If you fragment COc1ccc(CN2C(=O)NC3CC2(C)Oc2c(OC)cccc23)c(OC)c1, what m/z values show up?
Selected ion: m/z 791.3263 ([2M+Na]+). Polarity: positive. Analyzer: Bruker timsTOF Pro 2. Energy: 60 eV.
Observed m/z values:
151.071 -> 3
151.076 -> 9
200.034 -> 21
228.103 -> 2
364.152 -> 100
Ion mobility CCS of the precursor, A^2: 266.4
